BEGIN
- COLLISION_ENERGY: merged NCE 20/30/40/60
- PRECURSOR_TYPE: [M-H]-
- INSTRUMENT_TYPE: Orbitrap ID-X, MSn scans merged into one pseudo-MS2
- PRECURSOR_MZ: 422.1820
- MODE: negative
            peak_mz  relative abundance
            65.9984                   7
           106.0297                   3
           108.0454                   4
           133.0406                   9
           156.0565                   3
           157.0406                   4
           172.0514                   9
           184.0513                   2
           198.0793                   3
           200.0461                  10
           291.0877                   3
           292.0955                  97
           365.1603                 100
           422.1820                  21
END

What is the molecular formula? C22H25N5O4. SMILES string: n1cc(-c2cnc(NC(=O)NC)cc2Oc2cncc(C)c2)ccc1OCC(C)(C)O.
